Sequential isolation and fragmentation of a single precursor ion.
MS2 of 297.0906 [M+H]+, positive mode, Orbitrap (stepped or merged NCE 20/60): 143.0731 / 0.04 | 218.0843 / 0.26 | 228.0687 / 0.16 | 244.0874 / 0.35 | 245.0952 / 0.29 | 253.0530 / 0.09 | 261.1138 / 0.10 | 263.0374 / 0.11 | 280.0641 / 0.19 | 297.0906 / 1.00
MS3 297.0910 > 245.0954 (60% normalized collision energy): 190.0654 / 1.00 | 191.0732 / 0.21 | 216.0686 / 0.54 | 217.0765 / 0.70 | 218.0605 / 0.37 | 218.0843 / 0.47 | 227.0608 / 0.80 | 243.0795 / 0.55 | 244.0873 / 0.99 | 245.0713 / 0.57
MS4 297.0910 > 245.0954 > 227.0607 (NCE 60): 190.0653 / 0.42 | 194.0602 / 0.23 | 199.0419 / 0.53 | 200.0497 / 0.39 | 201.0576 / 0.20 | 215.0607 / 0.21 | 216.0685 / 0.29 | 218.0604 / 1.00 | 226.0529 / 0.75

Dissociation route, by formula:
C16H14ClN4+ -(ClH3N)-> C16H11N3+ -(H4N)-> C16H7N2+
Candidate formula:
C16H13ClN4
Structure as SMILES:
Nc1ccc(-c2cnc(N)c(-c3ccc(Cl)cc3)c2)cn1
